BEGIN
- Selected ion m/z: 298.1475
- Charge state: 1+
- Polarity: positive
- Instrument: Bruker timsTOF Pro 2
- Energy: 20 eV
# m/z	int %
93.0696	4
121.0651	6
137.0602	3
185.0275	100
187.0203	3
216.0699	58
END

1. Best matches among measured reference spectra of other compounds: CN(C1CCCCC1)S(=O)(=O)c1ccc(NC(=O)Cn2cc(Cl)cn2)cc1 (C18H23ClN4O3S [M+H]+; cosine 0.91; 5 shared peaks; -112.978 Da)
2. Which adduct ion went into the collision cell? [M+H]+
3. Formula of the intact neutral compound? C15H23NO3S
4. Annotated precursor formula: C15H24NO3S+
5. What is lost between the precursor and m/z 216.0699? C6H10
6. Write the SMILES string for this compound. COc1ccc(C)cc1S(=O)(=O)N(C)C1CCCCC1
7. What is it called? N-cyclohexyl-2-methoxy-N,5-dimethylbenzene-1-sulfonamide
